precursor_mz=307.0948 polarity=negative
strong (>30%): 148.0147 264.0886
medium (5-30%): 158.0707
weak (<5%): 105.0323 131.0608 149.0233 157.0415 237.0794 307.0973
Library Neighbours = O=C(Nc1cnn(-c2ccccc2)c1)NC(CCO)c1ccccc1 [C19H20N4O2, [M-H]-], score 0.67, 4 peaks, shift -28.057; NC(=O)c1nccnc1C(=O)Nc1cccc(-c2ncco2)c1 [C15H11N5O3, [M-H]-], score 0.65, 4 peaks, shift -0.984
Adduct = [M-H]-
Formula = C15H12N6O2
Neutral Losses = CHNO (isocyanic acid) to 264.0886
Smiles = NC(=O)c1nccnc1C(=O)Nc1cnn(-c2ccccc2)c1
Instrument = Bruker timsTOF Pro 2
Collision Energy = 20 eV
Ccs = 184.4
